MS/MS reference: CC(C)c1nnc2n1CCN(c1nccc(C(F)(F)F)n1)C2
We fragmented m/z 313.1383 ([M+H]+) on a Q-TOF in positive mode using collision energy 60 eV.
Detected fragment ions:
strong (>30%): [70.065, 129.026 [C5H3F2N2+], 147.017 [C5H2F3N2+], 169.045, 170.052 [C7H6F2N3+], 190.059 [C7H7F3N3+]]
medium (5-30%): [80.049, 81.057, 102.015, 124.087 [C6H10N3+], 143.042, 144.038 [C5H4F2N3+], 148.037, 150.047 [C7H5FN3+], 163.048, 164.044 [C5H5F3N3+]]
